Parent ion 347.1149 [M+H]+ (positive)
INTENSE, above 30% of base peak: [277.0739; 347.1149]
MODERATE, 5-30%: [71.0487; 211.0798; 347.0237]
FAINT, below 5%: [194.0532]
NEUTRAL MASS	346.1084
FORMULA	C18H19ClN2O3
SMILES	O=C(NCCc1ccc(Cl)cc1)c1ccnc(OC2CCOC2)c1
NAME	N-[2-(4-chlorophenyl)ethyl]-2-(oxolan-3-yloxy)pyridine-4-carboxamide
INSTRUMENT	Orbitrap ID-X
COLLISION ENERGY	NCE 20
